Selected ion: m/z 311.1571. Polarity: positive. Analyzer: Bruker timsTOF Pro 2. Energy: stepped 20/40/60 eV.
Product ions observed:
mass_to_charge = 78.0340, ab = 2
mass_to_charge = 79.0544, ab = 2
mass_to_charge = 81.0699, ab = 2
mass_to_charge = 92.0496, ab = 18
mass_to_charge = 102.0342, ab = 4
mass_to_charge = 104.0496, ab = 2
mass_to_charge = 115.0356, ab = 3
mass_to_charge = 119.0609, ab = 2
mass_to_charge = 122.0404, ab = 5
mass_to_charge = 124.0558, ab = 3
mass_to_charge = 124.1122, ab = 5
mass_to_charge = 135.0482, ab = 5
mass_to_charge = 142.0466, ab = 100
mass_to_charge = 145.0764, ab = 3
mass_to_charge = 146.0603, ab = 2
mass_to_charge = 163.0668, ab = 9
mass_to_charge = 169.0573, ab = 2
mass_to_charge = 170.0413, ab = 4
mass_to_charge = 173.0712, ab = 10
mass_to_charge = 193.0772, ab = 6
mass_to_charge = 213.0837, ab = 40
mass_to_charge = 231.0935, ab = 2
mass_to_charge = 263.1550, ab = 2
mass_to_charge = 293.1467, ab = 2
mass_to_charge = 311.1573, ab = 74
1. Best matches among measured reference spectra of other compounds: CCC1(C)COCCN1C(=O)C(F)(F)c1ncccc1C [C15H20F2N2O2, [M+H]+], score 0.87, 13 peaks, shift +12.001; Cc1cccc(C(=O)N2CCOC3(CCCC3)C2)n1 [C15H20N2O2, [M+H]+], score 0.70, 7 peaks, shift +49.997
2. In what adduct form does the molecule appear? [M+H]+
3. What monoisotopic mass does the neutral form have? 310.1493
4. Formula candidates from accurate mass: C16H20F2N2O2 (+1.7 ppm), C15H22N2O5 (-9.8 ppm), C11H18F4N6 (-9.9 ppm); 28 CHNOPSFCl formulas within 10 ppm
5. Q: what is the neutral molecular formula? C16H20F2N2O2
6. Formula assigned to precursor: C16H21F2N2O2+
7. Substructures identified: amide, pyridine, morpholine
8. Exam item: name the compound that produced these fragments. 2,2-difluoro-2-(3-methylpyridin-2-yl)-1-(octahydro-2H-1,4-benzoxazin-4-yl)ethan-1-one
9. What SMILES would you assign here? Cc1cccnc1C(F)(F)C(=O)N1CCOC2CCCCC21
